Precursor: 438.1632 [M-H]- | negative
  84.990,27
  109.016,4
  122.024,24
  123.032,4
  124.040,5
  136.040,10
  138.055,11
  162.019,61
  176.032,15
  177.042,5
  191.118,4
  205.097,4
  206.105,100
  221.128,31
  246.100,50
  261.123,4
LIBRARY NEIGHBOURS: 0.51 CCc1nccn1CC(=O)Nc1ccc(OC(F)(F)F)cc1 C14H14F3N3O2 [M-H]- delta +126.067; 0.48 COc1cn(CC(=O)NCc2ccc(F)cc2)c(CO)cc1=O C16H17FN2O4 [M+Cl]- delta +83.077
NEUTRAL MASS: 439.1719
FORMULA: C21H24F3N3O4
FRAGMENTS: 246.100 C13H14N2O3-; 221.128 C12H17N2O2-; 206.105 C11H14N2O2-; 162.019 C8H4NO3-; 84.990 CF3O-
RDBE: 10
SMILES: COc1cn(CC(=O)Nc2ccc(OC(F)(F)F)cc2)c(CN2CCCCC2)cc1=O
INSTRUMENT: Orbitrap ID-X
COLLISION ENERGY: 60% (normalized)
